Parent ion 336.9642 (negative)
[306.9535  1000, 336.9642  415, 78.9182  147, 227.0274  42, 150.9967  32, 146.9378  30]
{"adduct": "[M-H]-", "formula": "C13H11BrN2O2S", "fragments": "306.9535 C12H8BrN2OS-; 227.0274 C12H7N2OS-; 150.9967 C6H3N2OS-; 78.9182 Br-", "neutral_losses": "CH2O (formaldehyde) to 306.9535", "diagnostic_ions": "78.9182 = bromide", "rdbe": "9", "smiles": "C1OCCc2nc(NC(=O)c3ccccc3Br)sc21", "instrument": "Orbitrap ID-X", "collision_energy": "NCE 20%"}
